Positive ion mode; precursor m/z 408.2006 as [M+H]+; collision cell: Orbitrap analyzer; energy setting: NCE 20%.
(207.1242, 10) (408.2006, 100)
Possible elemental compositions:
C20H24F3N5O (+0.1 ppm), C23H23F2N5 (+2.9 ppm), C13H31ClFN5O6 (-3.4 ppm), C13H30FN3O10 (+4.4 ppm); 44 CHNOPSFCl formulas within 5 ppm
Candidate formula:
C20H24F3N5O
Formula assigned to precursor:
C20H25F3N5O+
Top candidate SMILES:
FC(F)(F)c1cccc(CN2CCN(c3nccc(N4CCOCC4)n3)CC2)c1
